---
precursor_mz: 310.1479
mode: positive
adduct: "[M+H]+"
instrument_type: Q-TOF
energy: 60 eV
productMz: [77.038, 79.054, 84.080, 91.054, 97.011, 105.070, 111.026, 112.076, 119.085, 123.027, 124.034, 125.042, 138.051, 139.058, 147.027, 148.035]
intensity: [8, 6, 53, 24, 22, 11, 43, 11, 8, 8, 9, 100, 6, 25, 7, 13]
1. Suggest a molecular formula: C16H23NO3S
2. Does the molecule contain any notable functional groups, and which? carboxylic acid; amide; piperidine; thiophene
3. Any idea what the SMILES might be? Cc1cc(CCCC(=O)N2CCCC(C(=O)O)C2)c(C)s1
